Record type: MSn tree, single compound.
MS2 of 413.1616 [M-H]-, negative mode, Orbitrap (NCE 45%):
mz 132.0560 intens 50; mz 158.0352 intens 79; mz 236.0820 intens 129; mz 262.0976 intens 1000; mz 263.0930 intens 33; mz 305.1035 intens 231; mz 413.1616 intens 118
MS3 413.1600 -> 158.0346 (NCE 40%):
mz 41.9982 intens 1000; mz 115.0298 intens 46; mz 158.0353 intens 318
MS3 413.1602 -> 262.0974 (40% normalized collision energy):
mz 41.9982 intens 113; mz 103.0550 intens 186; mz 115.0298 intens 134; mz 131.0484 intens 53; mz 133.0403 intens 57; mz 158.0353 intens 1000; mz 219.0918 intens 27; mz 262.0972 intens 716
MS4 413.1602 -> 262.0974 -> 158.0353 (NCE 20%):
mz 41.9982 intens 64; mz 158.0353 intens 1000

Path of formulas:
C24H21N4O3- -(C8H9NO2)-> C16H12N3O- -(C8H8)-> C8H4N3O-
Give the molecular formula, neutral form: C24H22N4O3
Structure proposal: CC(NC(=O)OCc1ccccc1)c1ccc(C(=O)Nc2ccnc3[nH]ccc23)cc1
